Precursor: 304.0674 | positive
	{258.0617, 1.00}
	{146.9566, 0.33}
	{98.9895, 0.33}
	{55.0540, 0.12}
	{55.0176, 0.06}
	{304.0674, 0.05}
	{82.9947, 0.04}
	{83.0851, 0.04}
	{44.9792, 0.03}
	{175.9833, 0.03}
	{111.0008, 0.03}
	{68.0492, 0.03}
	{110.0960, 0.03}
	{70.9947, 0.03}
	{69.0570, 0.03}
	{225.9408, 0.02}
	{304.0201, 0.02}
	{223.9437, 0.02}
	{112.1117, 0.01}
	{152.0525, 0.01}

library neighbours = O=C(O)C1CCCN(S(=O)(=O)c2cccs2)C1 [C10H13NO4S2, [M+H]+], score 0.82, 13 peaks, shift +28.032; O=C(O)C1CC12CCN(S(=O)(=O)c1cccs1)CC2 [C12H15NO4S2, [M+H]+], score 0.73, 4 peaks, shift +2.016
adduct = [M+H]+
neutral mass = 303.0599
formula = C12H17NO4S2
precursor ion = C12H18NO4S2+
rdbe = 5
smiles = CC(C)C1(C(=O)O)CCN(S(=O)(=O)c2cccs2)C1
instrument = Orbitrap ID-X
collision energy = stepped or merged NCE 15/20/60
